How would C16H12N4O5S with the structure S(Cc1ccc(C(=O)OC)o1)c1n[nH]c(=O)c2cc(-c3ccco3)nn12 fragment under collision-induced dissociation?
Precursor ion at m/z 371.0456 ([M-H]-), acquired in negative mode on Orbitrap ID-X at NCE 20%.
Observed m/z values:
41.998[0.024] CNO-; 147.998[0.030]; 158.035[1.000]; 177.012[0.175]; 232.005[0.385]; 247.028[0.150] C10H7N4O2S-; 315.043[0.024]
